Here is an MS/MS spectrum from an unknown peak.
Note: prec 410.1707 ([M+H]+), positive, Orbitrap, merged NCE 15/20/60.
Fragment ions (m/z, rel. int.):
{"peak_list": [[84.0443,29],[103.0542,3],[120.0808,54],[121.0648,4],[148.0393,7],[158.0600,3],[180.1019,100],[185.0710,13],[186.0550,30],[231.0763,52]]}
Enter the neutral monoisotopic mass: 409.1638. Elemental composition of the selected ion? C22H24N3O5+. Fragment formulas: 231.0763 C12H11N2O3+, 180.1019 C10H14NO2+, 120.0808 C8H10N+. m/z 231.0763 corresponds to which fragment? C12H11N2O3+. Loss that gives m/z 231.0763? C10H13NO2. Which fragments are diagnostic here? 120.0808 = phenylalanine immonium. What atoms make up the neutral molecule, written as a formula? C22H23N3O5. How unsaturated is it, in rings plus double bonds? 13. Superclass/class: Amino acids, peptides, and analogues. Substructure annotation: ester, amide, lactam, methoxy, benzene ring. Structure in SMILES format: COC(=O)C(Cc1ccccc1)NC(=O)CCC1NC(=O)c2ccccc2NC1=O.
